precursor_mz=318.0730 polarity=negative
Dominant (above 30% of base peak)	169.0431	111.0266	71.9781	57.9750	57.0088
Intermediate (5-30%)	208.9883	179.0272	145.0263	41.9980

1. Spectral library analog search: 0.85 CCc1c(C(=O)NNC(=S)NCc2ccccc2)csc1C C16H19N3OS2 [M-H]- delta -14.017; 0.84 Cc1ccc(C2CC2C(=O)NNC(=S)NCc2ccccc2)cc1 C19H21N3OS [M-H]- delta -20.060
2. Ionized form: [M-H]-
3. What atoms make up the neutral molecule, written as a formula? C15H17N3OS2
4. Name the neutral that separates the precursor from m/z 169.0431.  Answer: C8H7NS
5. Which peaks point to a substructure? 41.9980 = cyanate
6. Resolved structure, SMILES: CCc1cc(C(=O)NNC(=S)NCc2ccccc2)cs1
7. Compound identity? N-benzyl-2-[(5-ethyl-3-thienyl)carbonyl]hydrazinecarbothioamide
8. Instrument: Orbitrap ID-X
9. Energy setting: NCE 60
